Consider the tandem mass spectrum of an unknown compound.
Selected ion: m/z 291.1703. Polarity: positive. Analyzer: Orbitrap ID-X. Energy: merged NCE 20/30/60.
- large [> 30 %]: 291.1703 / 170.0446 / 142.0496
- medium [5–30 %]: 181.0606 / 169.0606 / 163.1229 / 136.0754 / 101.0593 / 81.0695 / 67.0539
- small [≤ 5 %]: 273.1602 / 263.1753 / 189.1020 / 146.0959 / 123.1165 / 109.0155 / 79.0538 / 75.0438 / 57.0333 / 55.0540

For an [M+H]+ ion, the uncharged species has mass 291.1703 - 1.0073 = 290.1630 Da.
Within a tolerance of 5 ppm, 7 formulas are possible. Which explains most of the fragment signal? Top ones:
C16H22N2O3 -0.1 ppm, 83%
C14H24F2N2S +0.7 ppm, 67%
C9H22N8OS -2.4 ppm, 34%
C10H23N6O2P +3.5 ppm, 27%
C13H23FN2O4 -4.0 ppm, 59%
Anyone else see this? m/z 136.0754 fits C8H10NO+ from C16H22N2O3 but nothing from C14H24F2N2S.
The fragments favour C16H22N2O3 (-0.1 ppm; RDBE 7).
Peak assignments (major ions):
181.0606 C8H9N2O3+, loss of C8H14
169.0606 C7H9N2O3+, loss of C9H14
146.0959 C10H12N+, loss of C6H11NO3
136.0754 C8H10NO+, loss of C8H13NO2
123.1165 C9H15+, loss of C7H8N2O3
81.0695 C6H9+, loss of C10H14N2O3
67.0539 C5H7+, loss of C11H16N2O3
Q: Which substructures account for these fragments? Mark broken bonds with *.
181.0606 *C(*)NC(=O)c1cc(=O)c(OC)c[nH]1
169.0606 *NC(=O)c1cc(=O)c(OC)c[nH]1
123.1165 *C1CC1C1CCCCC1
81.0695 *C1CCCCC1
Final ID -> COc1c[nH]c(C(=O)NC2CC2C2CCCCC2)cc1=O | C16H22N2O3
